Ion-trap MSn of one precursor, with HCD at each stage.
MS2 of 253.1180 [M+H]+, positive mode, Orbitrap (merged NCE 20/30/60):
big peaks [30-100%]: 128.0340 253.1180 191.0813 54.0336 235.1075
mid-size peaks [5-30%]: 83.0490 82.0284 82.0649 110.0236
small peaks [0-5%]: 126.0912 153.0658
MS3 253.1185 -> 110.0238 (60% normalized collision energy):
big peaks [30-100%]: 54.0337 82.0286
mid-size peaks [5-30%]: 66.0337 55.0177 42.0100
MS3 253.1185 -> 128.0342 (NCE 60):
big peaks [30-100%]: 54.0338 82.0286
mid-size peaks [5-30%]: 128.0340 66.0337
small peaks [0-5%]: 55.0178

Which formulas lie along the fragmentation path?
C12H17N2O4+ -(C7H13NO2)-> C5H4NO2+
formula	C12H16N2O4
smiles	Cc1nc(C(=O)N2CCC(CC(=O)O)CC2)co1
